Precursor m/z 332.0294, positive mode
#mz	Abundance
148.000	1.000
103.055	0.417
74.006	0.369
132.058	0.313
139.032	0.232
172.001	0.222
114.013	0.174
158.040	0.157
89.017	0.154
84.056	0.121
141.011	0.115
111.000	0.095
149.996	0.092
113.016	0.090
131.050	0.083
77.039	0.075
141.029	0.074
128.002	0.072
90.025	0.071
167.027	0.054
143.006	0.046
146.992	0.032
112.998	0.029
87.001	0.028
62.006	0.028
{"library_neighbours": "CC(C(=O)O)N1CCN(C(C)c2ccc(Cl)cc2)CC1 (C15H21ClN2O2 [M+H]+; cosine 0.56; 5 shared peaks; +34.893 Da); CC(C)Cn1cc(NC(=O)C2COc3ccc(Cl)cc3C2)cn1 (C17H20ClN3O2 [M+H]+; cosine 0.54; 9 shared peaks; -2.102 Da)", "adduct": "[M+H]+", "neutral_mass": "331.0216", "formula": "C12H14ClN3O2S2", "fragments": "172.001 C5H6N3S2+; 148.000 C3H6N3S2+; 139.032 C8H8Cl+; 114.013 C3H4N3S+; 103.055 C8H7+", "diagnostic_ions": "77.039 = phenyl", "smiles": "CNc1nnc(SCC(O)COc2ccc(Cl)cc2)s1", "instrument": "Bruker timsTOF Pro 2", "collision_energy": "40 eV", "ccs": "165.3"}
